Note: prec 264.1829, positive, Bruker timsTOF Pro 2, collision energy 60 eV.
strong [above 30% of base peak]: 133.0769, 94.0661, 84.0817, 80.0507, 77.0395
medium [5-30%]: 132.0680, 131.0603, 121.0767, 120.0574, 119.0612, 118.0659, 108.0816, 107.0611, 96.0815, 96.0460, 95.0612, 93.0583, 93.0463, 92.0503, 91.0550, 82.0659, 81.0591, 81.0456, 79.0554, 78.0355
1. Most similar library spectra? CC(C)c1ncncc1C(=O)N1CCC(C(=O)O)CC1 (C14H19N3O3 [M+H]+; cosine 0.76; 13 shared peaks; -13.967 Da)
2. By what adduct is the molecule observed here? [M+H]+
3. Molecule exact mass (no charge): 263.1746
4. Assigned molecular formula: C13H21N5O
5. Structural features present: amide, primary amine, pyrrolidine
6. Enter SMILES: CCc1c(C(=O)N2CC3CCC3(N)C2)nnn1CC
